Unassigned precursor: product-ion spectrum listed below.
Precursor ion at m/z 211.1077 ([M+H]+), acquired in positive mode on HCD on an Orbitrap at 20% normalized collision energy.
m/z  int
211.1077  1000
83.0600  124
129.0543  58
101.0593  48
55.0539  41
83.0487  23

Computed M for [M+H]+: 211.1077 - 1.0073 = 210.1004
Against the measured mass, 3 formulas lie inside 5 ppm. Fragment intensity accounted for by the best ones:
C10H14N2O3 -0.1 ppm, 100%
C8H16F2N2S +0.9 ppm, 76%
C5H15ClN6O +4.0 ppm, 14%
Alternative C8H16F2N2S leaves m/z 101.0593 unexplained; C10H14N2O3 annotates it as C5H9O2+.
On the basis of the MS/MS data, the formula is C10H14N2O3 (-0.1 ppm; 5 rings and double bonds).
Main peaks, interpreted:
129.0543 C6H9O3+, loss of C4H6N2
101.0593 C5H9O2+, loss of C5H6N2O
83.0600 C4H7N2+, loss of C6H8O3
55.0539 C4H7+, loss of C6H8N2O3
Structural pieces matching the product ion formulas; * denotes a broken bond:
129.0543 *C1OCCCC1C(=O)O
101.0593 *CCCC(*)C(=O)O
83.0600 *c1cnn(C)c1
So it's Cn1cc(C2OCCCC2C(=O)O)cn1, which fits C10H14N2O3.
Other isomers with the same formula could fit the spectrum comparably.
